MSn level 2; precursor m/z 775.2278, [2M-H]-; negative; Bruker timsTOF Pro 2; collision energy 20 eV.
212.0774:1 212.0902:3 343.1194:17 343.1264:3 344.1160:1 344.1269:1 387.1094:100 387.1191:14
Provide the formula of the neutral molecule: C21H16N4O4. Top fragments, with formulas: 387.1094 C21H15N4O4-, 343.1194 C20H15N4O2-. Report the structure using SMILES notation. Cc1cccc2c1N1C(=O)CCC1(C(=O)O)n1nc(-c3ccccc3)c(=O)nc1-2.
